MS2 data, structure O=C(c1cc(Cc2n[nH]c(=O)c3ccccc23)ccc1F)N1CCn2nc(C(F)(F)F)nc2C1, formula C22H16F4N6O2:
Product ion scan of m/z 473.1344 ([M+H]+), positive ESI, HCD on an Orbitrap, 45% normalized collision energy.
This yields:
<peaks>
130.028 (rel. 5);
137.039 (rel. 100);
159.055 (rel. 11);
253.076 (rel. 13);
261.065 (rel. 10);
281.072 (rel. 90);
305.084 (rel. 41);
323.095 (rel. 16)
</peaks>
